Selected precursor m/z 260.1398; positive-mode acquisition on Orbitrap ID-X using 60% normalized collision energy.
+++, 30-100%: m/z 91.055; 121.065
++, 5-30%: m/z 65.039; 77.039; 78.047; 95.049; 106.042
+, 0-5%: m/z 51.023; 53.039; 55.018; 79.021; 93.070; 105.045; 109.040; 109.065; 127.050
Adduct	[M+H]+
Formula	C14H17N3O2
Smiles	COc1cccc(CN(C)C(=O)c2[nH]ncc2C)c1
